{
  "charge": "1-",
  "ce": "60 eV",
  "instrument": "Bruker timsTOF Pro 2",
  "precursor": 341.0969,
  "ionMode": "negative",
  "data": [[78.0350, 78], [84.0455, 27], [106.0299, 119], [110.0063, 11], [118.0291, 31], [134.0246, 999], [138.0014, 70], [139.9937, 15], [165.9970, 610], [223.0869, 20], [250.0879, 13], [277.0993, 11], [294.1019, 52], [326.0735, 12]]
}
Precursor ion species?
[M-H]-
What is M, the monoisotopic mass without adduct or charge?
342.1038
The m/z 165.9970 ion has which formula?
C7H4NO2S-
Seeing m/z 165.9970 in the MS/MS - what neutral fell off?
C11H13NO
Q: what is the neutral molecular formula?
C18H18N2O3S
Structure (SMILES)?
CS(=O)c1ccc(NC(=O)c2cccc(N3CCCC3=O)c2)cc1
